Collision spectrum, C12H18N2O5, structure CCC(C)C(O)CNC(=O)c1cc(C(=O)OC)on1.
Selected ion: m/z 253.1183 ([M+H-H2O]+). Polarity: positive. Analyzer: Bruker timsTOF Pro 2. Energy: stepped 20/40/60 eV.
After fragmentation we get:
strong (>30%): 183.0404 [C7H7N2O4+] 171.0405 [C6H7N2O4+] 154.0140 [C6H4NO4+]
medium (5-30%): 253.1183 [C12H17N2O4+] 112.0395 [C5H6NO2+] 83.0857 [C6H11+] 82.0289 [C4H4NO+]
weak (<5%): 140.0349 [C6H6NO3+] 124.0268 [C5H4N2O2+] 123.0186 [C5H3N2O2+] 107.0246 [C5H3N2O+]
Collision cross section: 157.4
